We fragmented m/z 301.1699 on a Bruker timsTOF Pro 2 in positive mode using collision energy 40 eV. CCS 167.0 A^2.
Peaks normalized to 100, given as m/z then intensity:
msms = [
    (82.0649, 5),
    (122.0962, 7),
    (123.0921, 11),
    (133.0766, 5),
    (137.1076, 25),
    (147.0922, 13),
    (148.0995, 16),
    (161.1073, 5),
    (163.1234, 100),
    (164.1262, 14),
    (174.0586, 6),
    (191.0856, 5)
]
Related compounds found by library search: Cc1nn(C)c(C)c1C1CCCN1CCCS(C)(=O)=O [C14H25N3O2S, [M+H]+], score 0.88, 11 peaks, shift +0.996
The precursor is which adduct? [M+H]+
Provide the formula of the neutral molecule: C13H24N4O2S
Which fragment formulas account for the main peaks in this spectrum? 191.0856 C7H15N2O2S+, 174.0586 C7H12NO2S+, 163.1234 C10H15N2+, 148.0995 C9H12N2+, 147.0922 C9H11N2+, 137.1076 C8H13N2+, 123.0921 C7H11N2+, 122.0962 C8H12N+
What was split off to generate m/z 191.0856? C6H10N2
Total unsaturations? 4
Propose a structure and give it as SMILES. Cc1nn(C)c(C)c1C1CCCN1CCCS(N)(=O)=O
